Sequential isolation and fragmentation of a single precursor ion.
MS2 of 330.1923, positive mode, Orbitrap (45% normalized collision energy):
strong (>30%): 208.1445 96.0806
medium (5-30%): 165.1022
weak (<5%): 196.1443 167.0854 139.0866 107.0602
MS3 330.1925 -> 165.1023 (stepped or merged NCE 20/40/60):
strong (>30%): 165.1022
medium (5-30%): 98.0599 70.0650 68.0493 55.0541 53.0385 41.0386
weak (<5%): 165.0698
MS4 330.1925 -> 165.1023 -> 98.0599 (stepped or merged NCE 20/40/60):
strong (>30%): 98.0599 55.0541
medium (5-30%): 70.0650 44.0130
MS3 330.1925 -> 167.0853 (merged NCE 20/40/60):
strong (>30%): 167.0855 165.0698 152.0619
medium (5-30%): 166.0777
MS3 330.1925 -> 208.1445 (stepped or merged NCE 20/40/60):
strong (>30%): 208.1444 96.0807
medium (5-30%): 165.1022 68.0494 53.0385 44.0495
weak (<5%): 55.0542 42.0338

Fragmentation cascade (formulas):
C17H24N5O2+ -(C8H11N3O)-> C9H13N2O+ -(C4H5N)-> C5H8NO+
C17H24N5O2+ -(C6H6N2O)-> C11H18N3O+
Adduct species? [M+H]+
Assigned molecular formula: C17H23N5O2
Best-matching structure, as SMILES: CC(C)c1nnc(C2CCN(CC(=O)Nc3cccnc3)CC2)o1
